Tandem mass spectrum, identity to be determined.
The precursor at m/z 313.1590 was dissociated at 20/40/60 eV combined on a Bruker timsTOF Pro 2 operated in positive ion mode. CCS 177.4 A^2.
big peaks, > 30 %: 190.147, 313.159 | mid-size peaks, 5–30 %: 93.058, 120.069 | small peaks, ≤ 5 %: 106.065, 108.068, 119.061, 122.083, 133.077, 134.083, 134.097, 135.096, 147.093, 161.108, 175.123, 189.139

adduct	[M+H]+
formula	C15H24N2O3S
rdbe	5
smiles	COCCS(=O)(=O)Nc1cccc(N2CCC(C)CC2)c1
